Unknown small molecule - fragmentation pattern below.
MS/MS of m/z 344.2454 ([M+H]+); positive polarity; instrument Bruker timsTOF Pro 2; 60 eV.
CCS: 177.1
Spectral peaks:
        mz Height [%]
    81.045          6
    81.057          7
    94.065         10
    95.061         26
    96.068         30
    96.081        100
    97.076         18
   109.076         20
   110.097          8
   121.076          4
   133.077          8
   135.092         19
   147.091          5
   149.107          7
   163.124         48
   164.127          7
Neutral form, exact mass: 343.2372. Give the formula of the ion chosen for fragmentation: C19H30N5O+. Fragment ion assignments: 163.124 C10H15N2+; 109.076 C6H9N2+; 96.081 C6H10N+; 96.068 C5H8N2+; 95.061 C5H7N2+. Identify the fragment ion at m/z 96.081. C6H10N+. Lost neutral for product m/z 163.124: C9H15N3O. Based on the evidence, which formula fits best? C19H29N5O. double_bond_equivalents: 8. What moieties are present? tertiary amine, piperidine, imidazole, pyrazole. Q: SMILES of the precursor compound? Cn1ccnc1CC1CCN(CC2CCOC2c2ccnn2C)CC1.
